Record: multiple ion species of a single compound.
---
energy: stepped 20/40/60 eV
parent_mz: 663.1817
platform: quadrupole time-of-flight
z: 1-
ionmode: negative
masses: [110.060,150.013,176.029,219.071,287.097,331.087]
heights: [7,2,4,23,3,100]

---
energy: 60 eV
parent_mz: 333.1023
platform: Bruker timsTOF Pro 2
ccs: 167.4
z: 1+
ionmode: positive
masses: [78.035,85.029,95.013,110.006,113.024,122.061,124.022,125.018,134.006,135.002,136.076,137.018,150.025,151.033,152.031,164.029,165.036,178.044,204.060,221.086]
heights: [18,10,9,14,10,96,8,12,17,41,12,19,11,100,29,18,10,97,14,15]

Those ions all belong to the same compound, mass 332.0945 from 663.1817 as [2M-H]-; 332.0950 from 333.1023 as [M+H]+.
FORMULA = C15H16N4O3S
FRAGMENTS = from the [2M-H]- precursor, 331.087 C15H15N4O3S-, 219.071 C10H11N4S-, 176.029 C8H6N3S-, 110.060 C6H8NO-
SMILES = O=C(O)C1CC1C(=O)N1CCN(c2ncnc3sccc23)CC1
